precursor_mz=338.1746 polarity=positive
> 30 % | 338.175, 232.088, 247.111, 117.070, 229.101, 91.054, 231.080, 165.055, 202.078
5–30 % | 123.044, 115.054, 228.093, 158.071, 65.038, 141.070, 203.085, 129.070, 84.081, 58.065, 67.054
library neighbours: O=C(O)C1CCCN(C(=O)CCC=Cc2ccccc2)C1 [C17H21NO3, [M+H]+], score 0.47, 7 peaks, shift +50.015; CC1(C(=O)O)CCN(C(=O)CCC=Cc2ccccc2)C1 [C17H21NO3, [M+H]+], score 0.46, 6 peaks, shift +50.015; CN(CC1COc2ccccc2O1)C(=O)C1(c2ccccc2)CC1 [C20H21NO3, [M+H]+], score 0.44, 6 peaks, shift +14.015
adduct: [M+H]+
neutral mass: 337.1678
candidate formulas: C21H23NO3 (-1.4 ppm), C15H24N5O2P (+1.7 ppm), C13H25ClFN5O2 (-2.2 ppm), C16H32ClNS2 (+2.5 ppm), C14H20FN7O2 (+3.2 ppm); 20 CHNOPSFCl formulas within 5 ppm
formula: C21H23NO3
class: Benzoxepines / Dibenzoxepines
groups: carboxylic acid, tertiary amine, benzene ring
name: Olopatadine
smiles: CN(C)CCC=C1c2ccccc2COc2ccc(CC(=O)O)cc21
instrument: Orbitrap ID-X, MSn scans merged into one pseudo-MS2
collision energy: NCE 20/40/45/60 merged
